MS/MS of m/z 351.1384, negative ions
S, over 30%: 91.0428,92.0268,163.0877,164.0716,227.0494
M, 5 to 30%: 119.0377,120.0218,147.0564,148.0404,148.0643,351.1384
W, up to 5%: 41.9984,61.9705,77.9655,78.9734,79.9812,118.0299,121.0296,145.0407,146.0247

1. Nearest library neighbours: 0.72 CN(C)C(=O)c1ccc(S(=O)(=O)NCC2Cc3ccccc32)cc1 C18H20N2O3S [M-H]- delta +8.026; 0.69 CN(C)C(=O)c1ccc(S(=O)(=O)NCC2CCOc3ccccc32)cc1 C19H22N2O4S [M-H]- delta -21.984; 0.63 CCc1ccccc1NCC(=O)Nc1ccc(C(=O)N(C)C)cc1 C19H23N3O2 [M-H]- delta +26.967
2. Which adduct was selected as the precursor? [M-H]-
3. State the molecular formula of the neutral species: C17H24N2O4S
4. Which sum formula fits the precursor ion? C17H23N2O4S-
5. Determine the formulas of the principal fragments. 227.0494 C9H11N2O3S-; 79.9812 H2NO2S-; 78.9734 HNO2S-; 61.9705 NOS-
6. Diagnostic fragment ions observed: 41.9984 = cyanate
7. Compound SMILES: CN(C)C(=O)c1ccc(S(=O)(=O)NC(=O)C2C(C)(C)C2(C)C)cc1
8. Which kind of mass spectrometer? Orbitrap ID-X, MSn scans merged into one pseudo-MS2
9. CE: NCE 20/40/45/60 merged
